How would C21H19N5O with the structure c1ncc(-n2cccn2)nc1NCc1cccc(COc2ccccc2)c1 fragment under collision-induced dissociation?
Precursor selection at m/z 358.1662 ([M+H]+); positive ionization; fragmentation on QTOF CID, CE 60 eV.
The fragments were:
78.047:47.2 <C6H6+>,91.055:31.6 <C7H7+>,103.055:67.8 <C8H7+>,104.062:100.0 <C8H8+>,105.070:45.5 <C8H9+>,115.055:45.9,142.065:50.7,143.073:36.0,144.081:34.5,156.069:35.5,169.076:54.8 <C11H9N2+>,171.092:36.6
